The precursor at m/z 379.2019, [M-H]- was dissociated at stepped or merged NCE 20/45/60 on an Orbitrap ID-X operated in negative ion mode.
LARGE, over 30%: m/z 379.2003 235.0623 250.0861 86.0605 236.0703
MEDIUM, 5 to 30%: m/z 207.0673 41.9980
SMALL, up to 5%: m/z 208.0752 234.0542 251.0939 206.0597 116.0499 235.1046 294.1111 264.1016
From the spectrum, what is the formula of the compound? C23H28N2O3. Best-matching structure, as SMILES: CCOc1ccc(C(CNC(=O)C(C)C)c2c[nH]c3ccccc23)cc1OC.
